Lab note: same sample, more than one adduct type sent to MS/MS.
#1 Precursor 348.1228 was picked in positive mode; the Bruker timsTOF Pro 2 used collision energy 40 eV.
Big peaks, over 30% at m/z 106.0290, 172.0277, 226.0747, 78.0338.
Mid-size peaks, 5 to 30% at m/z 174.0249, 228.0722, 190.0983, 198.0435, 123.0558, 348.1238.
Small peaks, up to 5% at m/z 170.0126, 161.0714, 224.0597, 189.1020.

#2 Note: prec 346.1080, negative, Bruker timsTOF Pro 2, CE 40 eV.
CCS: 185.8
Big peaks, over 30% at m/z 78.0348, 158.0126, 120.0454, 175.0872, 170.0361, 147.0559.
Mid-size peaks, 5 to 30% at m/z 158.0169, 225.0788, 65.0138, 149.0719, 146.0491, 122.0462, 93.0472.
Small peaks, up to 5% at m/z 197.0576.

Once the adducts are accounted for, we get 347.1155 from 348.1228 as [M+H]+; 347.1153 from 346.1080 as [M-H]-.
Which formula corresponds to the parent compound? C16H18ClN5O2. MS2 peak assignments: from the [M-H]- precursor, 175.0872 C10H11N2O-, 158.0126 C5H5ClN3O-, 147.0559 C8H7N2O-, 120.0454 C7H6NO-, 78.0348 C5H4N-. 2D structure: Cn1ncc(N2CCC(NC(=O)c3cccnc3)CC2)c(Cl)c1=O. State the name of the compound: N-[1-(5-chloro-1-methyl-6-oxo-1,6-dihydropyridazin-4-yl)piperidin-4-yl]pyridine-3-carboxamide.
